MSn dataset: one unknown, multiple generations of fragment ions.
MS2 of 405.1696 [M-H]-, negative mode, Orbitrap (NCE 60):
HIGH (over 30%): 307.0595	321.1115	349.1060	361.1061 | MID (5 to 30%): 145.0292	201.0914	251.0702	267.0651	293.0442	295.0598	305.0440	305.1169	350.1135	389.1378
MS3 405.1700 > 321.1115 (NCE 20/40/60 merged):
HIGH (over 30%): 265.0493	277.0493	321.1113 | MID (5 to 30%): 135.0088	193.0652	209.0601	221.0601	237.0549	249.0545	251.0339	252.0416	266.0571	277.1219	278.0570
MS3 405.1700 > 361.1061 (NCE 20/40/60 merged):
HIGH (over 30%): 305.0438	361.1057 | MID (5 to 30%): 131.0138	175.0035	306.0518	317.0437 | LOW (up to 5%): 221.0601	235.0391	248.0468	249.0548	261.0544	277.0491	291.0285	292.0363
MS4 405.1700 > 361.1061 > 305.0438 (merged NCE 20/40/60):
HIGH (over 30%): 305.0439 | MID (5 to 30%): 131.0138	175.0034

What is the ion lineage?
C25H25O5- -(C5H8O)-> C20H17O4-
C25H25O5- -(C3H8)-> C22H17O5- -(C4H8)-> C18H9O5-
formula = C25H26O5
class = Isoflav-2-enes
smiles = CC(C)=CCc1cc(-c2coc3c(CC=C(C)C)c(O)cc(O)c3c2=O)ccc1O
name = isolupalbigenin
main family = Fabaceae
